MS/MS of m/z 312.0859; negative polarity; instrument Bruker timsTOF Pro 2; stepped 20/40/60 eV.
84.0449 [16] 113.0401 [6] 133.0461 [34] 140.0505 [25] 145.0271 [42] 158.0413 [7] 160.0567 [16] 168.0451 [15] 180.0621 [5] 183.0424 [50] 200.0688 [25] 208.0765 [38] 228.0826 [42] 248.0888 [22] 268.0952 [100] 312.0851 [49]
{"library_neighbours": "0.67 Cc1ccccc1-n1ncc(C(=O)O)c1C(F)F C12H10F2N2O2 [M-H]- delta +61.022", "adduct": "[M-H]-", "formula": "C15H14F3NO3", "smiles": "O=C(O)C1(C(=O)NC2CC2c2ccccc2C(F)(F)F)CC1"}
